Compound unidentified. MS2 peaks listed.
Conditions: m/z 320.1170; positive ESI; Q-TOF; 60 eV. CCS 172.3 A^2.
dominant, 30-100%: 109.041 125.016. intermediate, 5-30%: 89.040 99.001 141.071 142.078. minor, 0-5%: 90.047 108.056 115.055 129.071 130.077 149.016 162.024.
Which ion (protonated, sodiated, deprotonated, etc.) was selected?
[M+H]+
Monoisotopic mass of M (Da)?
319.1088
Formula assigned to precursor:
C16H19ClN3O2+
Product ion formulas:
141.071 C11H9+, 125.016 C7H6Cl+, 89.040 C7H5+
The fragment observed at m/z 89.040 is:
C7H5+
Loss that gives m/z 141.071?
C5H10ClN3O2
Diagnostic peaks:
125.016 = chlorobenzyl
Determine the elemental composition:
C16H18ClN3O2
Compute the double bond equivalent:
9
Groups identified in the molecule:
amide; benzene ring; pyrazole; aryl chloride
Inferred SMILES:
Cc1cc(C(=O)NC2(Cc3ccc(Cl)cc3)CCOC2)[nH]n1
